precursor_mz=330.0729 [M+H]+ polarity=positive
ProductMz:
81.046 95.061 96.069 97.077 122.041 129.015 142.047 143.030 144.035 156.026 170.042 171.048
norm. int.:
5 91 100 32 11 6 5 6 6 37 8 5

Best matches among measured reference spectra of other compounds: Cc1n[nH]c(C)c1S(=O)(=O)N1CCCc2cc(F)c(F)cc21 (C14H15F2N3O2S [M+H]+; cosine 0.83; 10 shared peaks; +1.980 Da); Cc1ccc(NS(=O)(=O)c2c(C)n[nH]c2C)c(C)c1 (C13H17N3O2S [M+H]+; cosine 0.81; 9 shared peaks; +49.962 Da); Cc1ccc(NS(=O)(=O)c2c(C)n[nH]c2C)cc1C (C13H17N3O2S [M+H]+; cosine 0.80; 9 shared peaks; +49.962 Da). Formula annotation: C13H13F2N3O3S. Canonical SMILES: Cc1c(S(=O)(=O)N2CCOc3c2ccc(F)c3F)cnn1C. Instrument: Bruker timsTOF Pro 2. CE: 60 eV. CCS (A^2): 168.3.
